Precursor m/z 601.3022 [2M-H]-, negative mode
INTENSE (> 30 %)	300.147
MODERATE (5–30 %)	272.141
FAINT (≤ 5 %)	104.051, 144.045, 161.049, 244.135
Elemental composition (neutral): C15H19N5O2
Which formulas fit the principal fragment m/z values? 300.147 C15H18N5O2-, 144.045 C9H6NO-, 104.051 C7H6N-
Hydrogen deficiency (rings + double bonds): 9
Q: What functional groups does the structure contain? amide, benzene ring
Canonical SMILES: O=C(COC1CCCCC1)Nc1cccc(-c2nnn[nH]2)c1
Instrument: Bruker timsTOF Pro 2
Which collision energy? 20/40/60 eV combined
Collision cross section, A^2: 251.0
